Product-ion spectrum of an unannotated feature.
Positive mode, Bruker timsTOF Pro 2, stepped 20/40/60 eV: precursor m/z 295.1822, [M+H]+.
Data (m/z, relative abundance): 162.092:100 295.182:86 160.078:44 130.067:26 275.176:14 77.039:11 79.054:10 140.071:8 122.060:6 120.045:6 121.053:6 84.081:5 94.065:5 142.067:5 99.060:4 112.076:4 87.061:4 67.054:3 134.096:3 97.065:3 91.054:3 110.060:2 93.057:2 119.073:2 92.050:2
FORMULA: C16H23FN2O2
GROUPS: amide; alcohol; piperidine
SMILES: Cc1cc(C(=O)N2CCCC(F)(CO)C2)c(C)n1C1CC1
